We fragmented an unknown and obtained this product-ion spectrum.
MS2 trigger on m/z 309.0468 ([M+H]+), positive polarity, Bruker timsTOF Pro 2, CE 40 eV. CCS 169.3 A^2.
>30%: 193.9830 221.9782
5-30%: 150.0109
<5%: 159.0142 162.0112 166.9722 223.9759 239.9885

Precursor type [M+H]+; M(neutral) = 309.0468 - 1.0073 = 308.0395 Da.
Taking C14H13ClN2O2S from the 87 candidates at 10 ppm (+2.9 ppm error, RDBE 9).
Working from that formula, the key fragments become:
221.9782 C10H5ClNOS+, loss of morpholine (C4H9NO)
193.9830 C9H5ClNS+, loss of C5H9NO2
159.0142 C9H5NS+, loss of C5H9ClNO2
Bond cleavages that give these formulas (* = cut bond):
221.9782 *C(=O)c1csc(-c2cccc(Cl)c2)n1
193.9830 *c1csc(-c2cccc(Cl)c2)n1
159.0142 *c1cccc(-c2nc(*)cs2)c1
Candidate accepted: O=C(c1csc(-c2cccc(Cl)c2)n1)N1CCOCC1, C14H13ClN2O2S.
